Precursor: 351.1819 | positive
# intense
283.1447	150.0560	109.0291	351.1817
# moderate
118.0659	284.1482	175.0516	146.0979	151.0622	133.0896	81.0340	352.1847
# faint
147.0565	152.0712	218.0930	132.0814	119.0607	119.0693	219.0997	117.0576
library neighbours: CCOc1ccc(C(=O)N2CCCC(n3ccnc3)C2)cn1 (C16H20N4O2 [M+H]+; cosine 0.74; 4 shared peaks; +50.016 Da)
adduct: [M+H]+
candidate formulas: C17H31FO2S2 (-0.9 ppm), C20H22N4O2 (+1.0 ppm), C20H27FO2S (+8.7 ppm); 47 CHNOPSFCl formulas within 10 ppm
formula: C20H22N4O2
precursor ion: C20H23N4O2+
smiles: CC1Cc2ccccc2N1Cc1occc1C(=O)NCCn1ccnc1
instrument: Bruker timsTOF Pro 2
collision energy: 20/40/60 eV combined
ccs: 173.2
